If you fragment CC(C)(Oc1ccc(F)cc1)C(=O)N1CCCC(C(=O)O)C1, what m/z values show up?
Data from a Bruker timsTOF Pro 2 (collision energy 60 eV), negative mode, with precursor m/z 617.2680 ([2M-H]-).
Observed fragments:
111.025;0.30[C6H4FO-] 152.109;0.06[C9H14NO-] 178.103;1.00[C11H13FN-] 196.098;0.07[C10H14NO3-] 308.131;0.32[C16H19FNO4-]
Collision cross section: 242.4
